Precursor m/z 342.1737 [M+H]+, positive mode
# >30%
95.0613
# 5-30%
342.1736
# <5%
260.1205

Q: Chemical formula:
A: C18H20FN5O
Q: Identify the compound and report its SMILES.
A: Cn1cc(CN2CC(F)CC2CNC(=O)c2ccc(C#N)cc2)cn1
Q: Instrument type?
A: Bruker timsTOF Pro 2
Q: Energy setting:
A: 20 eV
Q: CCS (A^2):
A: 185.5
